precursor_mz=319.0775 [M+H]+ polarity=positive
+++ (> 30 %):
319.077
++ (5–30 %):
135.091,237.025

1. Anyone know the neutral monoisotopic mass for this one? 318.0706
2. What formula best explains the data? C15H15ClN4S
3. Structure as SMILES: Cc1cnn(CC2CN(c3nc4c(Cl)cccc4s3)C2)c1
4. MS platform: Orbitrap ID-X
5. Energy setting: 20% (normalized)
